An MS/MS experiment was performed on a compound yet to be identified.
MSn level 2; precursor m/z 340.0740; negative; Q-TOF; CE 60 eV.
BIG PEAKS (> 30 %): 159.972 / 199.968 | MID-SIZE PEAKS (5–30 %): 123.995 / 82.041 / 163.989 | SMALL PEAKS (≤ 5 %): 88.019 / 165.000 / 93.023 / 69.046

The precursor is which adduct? [M-H]-. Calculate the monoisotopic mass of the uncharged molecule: 341.0810. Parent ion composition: C14H16Cl2N5O-. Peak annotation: 199.968 C8H4Cl2NO-, 163.989 C8H3ClNO-, 159.972 C6H4Cl2N-, 123.995 C6H3ClN-, 82.041 C3H4N3-. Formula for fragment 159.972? C6H4Cl2N-. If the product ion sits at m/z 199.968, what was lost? C6H12N4. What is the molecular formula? C14H17Cl2N5O. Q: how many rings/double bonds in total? 8. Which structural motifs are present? amide; tertiary amine; benzene ring; aryl chloride. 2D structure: c1cc(NC(=O)CN(C)Cc2ncnn2CC)cc(Cl)c1Cl. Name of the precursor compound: N-(3,4-dichlorophenyl)-2-{[(1-ethyl-1H-1,2,4-triazol-5-yl)methyl](methyl)amino}acetamide.
